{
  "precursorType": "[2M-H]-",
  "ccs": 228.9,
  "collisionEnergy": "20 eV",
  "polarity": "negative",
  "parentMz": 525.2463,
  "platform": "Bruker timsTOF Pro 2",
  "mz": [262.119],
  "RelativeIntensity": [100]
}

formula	C13H17N3O3
